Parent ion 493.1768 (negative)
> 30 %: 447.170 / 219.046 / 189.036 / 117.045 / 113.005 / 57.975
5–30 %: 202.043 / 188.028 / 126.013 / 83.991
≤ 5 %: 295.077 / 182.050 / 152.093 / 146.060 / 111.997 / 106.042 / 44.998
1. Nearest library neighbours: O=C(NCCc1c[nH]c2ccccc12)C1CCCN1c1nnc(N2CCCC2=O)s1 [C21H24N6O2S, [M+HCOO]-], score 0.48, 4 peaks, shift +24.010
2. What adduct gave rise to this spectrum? [M+HCOO]-
3. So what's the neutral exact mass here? 448.1794
4. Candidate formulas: C27H26F2N2S (+0.3 ppm), C14H28N10O3S2 (-0.3 ppm), C22H24N8OS (-1.7 ppm), C18H27ClF2N6O3 (-3.4 ppm), C20H30ClF5O3 (-3.9 ppm); 105 CHNOPSFCl formulas within 5 ppm
5. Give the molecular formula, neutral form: C22H24N8OS
6. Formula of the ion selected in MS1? C23H25N8O3S-
7. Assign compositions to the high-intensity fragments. 447.170 C22H23N8OS-; 295.077 C14H11N6S-; 202.043 C10H8N3S-; 188.028 C9H6N3S-; 126.013 C4H4N3S-
8. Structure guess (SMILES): CN(C)c1nc(N)nc(CSc2nnc(CCc3ccccc3O)n2-c2ccccc2)n1
9. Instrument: Orbitrap ID-X, MSn scans merged into one pseudo-MS2
10. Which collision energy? merged NCE 15/20/40/60
